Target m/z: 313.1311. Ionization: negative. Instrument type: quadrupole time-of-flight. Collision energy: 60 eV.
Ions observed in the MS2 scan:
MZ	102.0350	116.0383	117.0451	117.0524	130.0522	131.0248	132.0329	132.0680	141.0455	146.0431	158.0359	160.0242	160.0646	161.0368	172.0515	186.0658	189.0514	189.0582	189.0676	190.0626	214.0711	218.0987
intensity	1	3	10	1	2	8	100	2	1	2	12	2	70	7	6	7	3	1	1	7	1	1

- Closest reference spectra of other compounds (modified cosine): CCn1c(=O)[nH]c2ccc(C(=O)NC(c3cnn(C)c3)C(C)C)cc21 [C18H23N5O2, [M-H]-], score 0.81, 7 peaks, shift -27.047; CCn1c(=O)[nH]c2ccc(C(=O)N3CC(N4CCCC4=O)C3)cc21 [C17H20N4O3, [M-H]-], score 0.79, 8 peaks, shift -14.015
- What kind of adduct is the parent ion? [M-H]-
- Neutral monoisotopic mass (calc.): 314.1379
- Which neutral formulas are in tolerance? C16H18N4O3 (+1.5 ppm), C11H19ClN8O (+4.3 ppm), C10H20F2N4O5 (-5.7 ppm), C11H16F2N8O (-10.0 ppm); 40 CHNOPSFCl formulas within 10 ppm
- Provide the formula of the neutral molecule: C16H18N4O3
- Structure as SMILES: CCn1c(=O)[nH]c2ccc(C(=O)N3CC(=O)N(C)C4CC43)cc21
